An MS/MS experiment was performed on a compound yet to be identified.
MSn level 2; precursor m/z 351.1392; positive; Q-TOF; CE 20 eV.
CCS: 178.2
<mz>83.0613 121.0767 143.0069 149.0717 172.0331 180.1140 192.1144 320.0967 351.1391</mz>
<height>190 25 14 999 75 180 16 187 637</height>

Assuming [M+H]+, what neutral mass results? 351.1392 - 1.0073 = 350.1319 Da.
Mass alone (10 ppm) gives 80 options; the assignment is C17H20ClFN4O, error +2.7 ppm, RDBE 9.
So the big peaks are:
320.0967 C16H16ClFN3O+, loss of methylamine (CH5N)
180.1140 C9H14N3O+, loss of C8H7ClFN
172.0331 C8H8ClFN+, loss of C9H13N3O
149.0717 C8H9N2O+, loss of C9H12ClFN2
83.0613 C4H7N2+, loss of C13H14ClFN2O
Output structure CN1C(=O)CC(CNCc2cc(F)cc(Cl)c2)C1c1nccn1C, formula C17H20ClFN4O.
